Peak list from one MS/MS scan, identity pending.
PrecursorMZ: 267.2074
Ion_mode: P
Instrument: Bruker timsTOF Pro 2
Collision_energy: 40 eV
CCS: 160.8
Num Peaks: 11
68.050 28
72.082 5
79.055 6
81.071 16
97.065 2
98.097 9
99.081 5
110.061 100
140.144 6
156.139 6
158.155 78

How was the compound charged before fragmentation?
[M+H]+
Chemical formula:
C15H26N2O2
Structure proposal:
CCCN(Cc1c(C)noc1C)CC1CCCCO1
